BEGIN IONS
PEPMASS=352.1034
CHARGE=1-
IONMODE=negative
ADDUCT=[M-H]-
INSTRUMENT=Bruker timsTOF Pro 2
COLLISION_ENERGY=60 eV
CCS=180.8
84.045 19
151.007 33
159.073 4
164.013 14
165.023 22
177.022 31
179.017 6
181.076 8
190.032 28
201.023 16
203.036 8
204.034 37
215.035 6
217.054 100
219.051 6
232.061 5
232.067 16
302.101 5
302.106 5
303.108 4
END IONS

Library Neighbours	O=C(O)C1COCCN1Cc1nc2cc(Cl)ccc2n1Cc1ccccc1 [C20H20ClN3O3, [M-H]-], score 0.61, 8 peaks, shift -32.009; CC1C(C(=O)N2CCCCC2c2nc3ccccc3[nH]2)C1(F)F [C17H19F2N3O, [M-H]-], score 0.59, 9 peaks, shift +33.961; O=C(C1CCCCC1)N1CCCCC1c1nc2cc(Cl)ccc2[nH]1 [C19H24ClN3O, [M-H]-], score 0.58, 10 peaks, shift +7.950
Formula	C17H18ClF2N3O
Name	5-chloro-2-[1-(2,2-difluoro-1-methylcyclopropanecarbonyl)piperidin-2-yl]-1H-1,3-benzodiazole
Smiles	CC1(C(=O)N2CCCCC2c2nc3cc(Cl)ccc3[nH]2)CC1(F)F
